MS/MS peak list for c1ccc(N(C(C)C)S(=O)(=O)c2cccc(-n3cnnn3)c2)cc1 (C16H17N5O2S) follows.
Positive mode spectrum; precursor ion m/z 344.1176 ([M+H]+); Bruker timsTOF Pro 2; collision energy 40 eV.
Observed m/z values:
above 30% of base peak: m/z 146.0597; 134.0972 [C9H12N+]; 120.0814 [C8H10N+]; 119.0683; 118.0627
5-30%: m/z 117.0456; 115.0550 [C9H7+]; 104.0505; 93.0584 [C6H7N+]; 92.0504 [C6H6N+]; 91.0552; 77.0399 [C6H5+]
Collision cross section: 183.8
